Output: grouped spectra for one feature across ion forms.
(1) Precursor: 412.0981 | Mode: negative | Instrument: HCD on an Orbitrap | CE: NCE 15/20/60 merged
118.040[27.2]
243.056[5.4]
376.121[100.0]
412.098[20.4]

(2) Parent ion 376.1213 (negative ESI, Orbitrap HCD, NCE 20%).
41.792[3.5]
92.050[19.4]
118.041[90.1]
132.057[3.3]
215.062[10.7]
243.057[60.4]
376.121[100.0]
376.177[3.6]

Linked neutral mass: 377.1287 from 412.0981 as [M+Cl]-, 377.1286 from 376.1213 as [M-H]-
FORMULA	C20H16FN5O2
FRAGMENTS	from the [M+Cl]- precursor, 376.121 C20H15FN5O2-; 118.040 C6H4N3-
SMILES	c1c(CNC(=O)Cn2nnc3ccccc32)ccc(Oc2cccnc2)c1F
NAME	2-(1H-1,2,3-benzotriazol-1-yl)-N-{[3-fluoro-4-(pyridin-3-yloxy)phenyl]methyl}acetamide
